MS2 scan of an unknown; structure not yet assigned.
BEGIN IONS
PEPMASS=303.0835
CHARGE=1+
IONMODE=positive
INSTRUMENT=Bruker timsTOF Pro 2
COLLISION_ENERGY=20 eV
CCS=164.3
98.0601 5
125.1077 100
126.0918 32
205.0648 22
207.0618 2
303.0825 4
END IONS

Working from [M+H]+: M = 303.0835 - 1.0073 = 302.0762 Da.
formula_candidates=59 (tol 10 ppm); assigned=C12H18N2O3S2; error=+1.1 ppm; rdbe=5
Formulas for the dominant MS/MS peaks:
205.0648 C7H13N2O3S+, loss of C5H6S
126.0918 C7H12NO+, loss of C5H7NO2S2
125.1077 C7H13N2+, loss of C5H6O3S2
98.0601 C5H8NO+, loss of C7H11NO2S2
The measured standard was 5-methyl-N-[3-(2-oxopyrrolidin-1-yl)propyl]thiophene-2-sulfonamide (C12H18N2O3S2), SMILES Cc1ccc(S(=O)(=O)NCCCN2CCCC2=O)s1.
